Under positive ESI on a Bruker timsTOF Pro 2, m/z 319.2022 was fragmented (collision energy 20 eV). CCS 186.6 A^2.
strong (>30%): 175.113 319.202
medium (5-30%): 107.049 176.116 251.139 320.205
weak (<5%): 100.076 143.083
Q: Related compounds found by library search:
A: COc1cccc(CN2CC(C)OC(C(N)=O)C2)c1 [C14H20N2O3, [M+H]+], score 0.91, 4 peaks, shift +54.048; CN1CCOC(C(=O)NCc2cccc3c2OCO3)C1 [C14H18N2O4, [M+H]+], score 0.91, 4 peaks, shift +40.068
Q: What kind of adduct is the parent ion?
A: [M+H]+
Q: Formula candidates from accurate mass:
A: C18H26N2O3 (+1.8 ppm), C13H27ClN6O (+4.5 ppm), C13H26F4N2O2 (+5.9 ppm), C18H26F4 (-6.7 ppm); 17 CHNOPSFCl formulas within 10 ppm
Q: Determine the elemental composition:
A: C18H26N2O3
Q: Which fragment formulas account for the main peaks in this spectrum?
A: 251.139 C13H19N2O3+, 175.113 C12H15O+, 143.083 C6H11N2O2+, 107.049 C7H7O+
Q: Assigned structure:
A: CC1CN(Cc2cccc(OC3CCCC3)c2)CC(C(N)=O)O1
